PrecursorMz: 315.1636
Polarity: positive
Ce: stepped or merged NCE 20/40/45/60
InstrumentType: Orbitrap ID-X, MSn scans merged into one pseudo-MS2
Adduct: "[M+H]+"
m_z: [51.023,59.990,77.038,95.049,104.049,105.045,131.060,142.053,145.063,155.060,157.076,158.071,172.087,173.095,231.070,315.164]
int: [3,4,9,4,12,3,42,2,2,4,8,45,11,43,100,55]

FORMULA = C17H22N4S
RDBE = 9
GROUPS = thioether; benzene ring; indole
SMILES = C(C)c1ccc2[nH]c3nc(SCCCCCC)nnc3c2c1
